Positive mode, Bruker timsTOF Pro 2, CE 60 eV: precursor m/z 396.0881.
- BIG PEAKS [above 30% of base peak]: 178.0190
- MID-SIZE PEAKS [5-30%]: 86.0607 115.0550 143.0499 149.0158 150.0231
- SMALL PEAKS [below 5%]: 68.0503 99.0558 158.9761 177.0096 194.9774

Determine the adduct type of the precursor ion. [M+H]+. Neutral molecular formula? C18H19Cl2N3O3. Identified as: (3R,5R)-1-[2-(2,3-dichlorophenyl)cyclopropanecarbonyl]-5-(5-ethyl-1,3,4-oxadiazol-2-yl)pyrrolidin-3-ol. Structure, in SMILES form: CCc1nnc(C2CC(O)CN2C(=O)C2CC2c2cccc(Cl)c2Cl)o1.
